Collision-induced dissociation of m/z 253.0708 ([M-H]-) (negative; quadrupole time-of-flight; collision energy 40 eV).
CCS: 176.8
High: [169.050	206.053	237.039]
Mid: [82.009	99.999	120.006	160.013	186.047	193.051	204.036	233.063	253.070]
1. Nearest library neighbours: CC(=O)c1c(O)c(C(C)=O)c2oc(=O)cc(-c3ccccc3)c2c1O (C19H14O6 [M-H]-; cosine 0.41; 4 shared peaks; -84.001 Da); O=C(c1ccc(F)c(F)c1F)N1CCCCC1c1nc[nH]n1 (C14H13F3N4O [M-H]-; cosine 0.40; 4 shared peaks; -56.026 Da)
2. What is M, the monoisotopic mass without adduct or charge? 254.0779
3. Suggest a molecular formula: C11H9F3N4
4. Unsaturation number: 8
5. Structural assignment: CNc1cc(C(F)(F)F)nc(-c2ccncc2)n1
6. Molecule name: N-methyl-2-(pyridin-4-yl)-6-(trifluoromethyl)pyrimidin-4-amine
